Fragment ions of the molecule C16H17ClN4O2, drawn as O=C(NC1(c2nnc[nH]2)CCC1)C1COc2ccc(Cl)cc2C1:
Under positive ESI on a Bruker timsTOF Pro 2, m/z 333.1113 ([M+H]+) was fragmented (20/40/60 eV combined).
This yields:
78.0340 = 10, 95.0606 = 9, 103.0543 = 7, 107.0482 = 9, 122.0718 = 100, 139.0312 = 5, 139.0984 = 7, 333.1124 = 19
CCS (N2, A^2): 174.4
